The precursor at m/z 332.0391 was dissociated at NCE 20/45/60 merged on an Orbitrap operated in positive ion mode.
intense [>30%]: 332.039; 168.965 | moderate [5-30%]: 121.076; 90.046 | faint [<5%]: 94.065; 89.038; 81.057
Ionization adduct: [M+H]+. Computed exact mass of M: 331.0320. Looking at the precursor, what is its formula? C15H15BrN3O+. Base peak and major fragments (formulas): 168.965 C7H6Br+; 121.076 C7H9N2+; 90.046 C7H6+. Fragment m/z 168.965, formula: C7H6Br+. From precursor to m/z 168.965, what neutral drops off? C8H9N3O. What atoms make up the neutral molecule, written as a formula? C15H14BrN3O. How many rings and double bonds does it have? 10. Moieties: amide; benzene ring; aryl bromide. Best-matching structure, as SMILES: O=C(NCc1ccc(Br)cc1)c1cc2c(nn1)CCC2.
